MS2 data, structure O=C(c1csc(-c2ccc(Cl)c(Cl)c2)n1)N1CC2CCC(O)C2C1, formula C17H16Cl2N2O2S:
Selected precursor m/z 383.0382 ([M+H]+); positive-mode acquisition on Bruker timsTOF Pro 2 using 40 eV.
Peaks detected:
- above 30% of base peak: 255.9388
- 5-30%: 227.9442, 273.9500, 365.0291
- below 5%: 183.9722
Ion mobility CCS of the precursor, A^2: 189.4
